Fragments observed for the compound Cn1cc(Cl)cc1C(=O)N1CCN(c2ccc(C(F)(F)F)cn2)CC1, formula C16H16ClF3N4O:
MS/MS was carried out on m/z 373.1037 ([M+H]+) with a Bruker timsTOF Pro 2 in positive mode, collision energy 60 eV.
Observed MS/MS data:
142.0061 (100), 114.0113 (42), 87.0006 (23), 78.0347 (15), 79.0421 (5), 146.0221 (2)
Collision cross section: 182.9
